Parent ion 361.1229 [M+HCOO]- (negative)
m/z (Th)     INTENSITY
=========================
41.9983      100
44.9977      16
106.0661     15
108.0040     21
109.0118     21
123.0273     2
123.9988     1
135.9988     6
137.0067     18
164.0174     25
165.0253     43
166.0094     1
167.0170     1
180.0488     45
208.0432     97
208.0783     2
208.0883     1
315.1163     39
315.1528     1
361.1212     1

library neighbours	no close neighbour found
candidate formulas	C17H20N2O2S (+0.5 ppm), C16H22ClFO3 (+1.7 ppm), C12H23F3N2S2 (-2.5 ppm), C8H21ClN6O5 (-4.7 ppm); 26 CHNOPSFCl formulas within 5 ppm
formula	C17H20N2O2S
fragments	315.1163 C17H19N2O2S-; 208.0432 C10H10NO2S-; 180.0488 C9H10NOS-; 165.0253 C8H7NOS-; 164.0174 C8H6NOS-; 109.0118 C6H5S-; 108.0040 C6H4S-; 41.9983 CNO-
diagnostic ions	41.9983 = cyanate
rdbe	9
smiles	CSc1ccc(C(O)CNC(=O)Nc2ccccc2C)cc1
instrument	Orbitrap ID-X, MSn scans merged into one pseudo-MS2
collision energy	NCE 15/20/40/60 merged
